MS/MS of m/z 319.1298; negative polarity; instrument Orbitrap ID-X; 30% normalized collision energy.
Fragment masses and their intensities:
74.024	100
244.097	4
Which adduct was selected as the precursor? [M-H]-. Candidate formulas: C16H20N2O5 (-0.5 ppm), C9H20N8O3S (-2.6 ppm), C10H21N6O4P (+2.8 ppm), C17H21FN2OS (+3.8 ppm); 23 CHNOPSFCl formulas within 5 ppm. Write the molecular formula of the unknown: C16H20N2O5. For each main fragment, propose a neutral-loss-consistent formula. 244.097 C14H14NO3-; 74.024 C2H4NO2-. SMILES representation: N(CC(=O)O)C(=O)Cc1ccc(NC(=O)C2CCCCO2)cc1.
